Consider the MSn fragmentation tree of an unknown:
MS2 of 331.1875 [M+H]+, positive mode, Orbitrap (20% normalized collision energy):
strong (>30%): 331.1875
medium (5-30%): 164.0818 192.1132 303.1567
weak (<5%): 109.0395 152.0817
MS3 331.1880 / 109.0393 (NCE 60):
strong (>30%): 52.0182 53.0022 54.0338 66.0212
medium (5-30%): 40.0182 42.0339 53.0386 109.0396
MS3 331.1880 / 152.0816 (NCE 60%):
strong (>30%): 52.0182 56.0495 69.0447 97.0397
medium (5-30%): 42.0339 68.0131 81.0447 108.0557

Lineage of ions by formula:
C16H23N6O2+, minus C11H18N4O gives C5H5N2O+
C16H23N6O2+, minus C9H13N3O gives C7H10N3O+
- What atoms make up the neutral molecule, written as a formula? C16H22N6O2
- Compound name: N~5~-[1-(3-ETHOXY-2-PYRAZINYL)TETRAHYDRO-1H-PYRROL-3-YL]-N~5~,1-DIMETHYL-1H-PYRAZOLE-5-CARBOXAMIDE
- Report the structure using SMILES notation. CCOc1nccnc1N1CCC(N(C)C(=O)c2ccnn2C)C1
